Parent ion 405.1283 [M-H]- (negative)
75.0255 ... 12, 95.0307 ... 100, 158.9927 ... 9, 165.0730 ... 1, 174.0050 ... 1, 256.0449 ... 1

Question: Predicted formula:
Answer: C20H23FN2O4S
Question: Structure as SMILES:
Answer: CC1CN(C(=O)C(Cc2ccccc2)NS(=O)(=O)c2ccccc2F)CCO1
Question: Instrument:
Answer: Bruker timsTOF Pro 2
Question: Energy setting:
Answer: 60 eV
Question: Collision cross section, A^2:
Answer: 191.0
